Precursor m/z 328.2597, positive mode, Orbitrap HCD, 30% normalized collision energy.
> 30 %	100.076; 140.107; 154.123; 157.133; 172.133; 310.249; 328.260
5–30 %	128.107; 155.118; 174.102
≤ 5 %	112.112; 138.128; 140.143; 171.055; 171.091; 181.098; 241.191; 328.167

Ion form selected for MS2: [M+H]+
How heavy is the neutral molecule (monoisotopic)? 327.2522
Major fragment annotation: 310.249 C17H32N3O2+, 172.133 C9H18NO2+, 157.133 C8H17N2O+, 155.118 C8H15N2O+, 154.123 C9H16NO+, 140.107 C8H14NO+, 128.107 C7H14NO+, 100.076 C5H10NO+
Peak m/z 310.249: C17H32N3O2+
Are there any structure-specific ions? 100.076 = methylene-morpholinium
Composition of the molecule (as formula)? C17H33N3O3
What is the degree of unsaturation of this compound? 3
Suggested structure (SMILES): CC(C)N1CCC(C(=O)NCC(C)(O)CN2CCOCC2)CC1
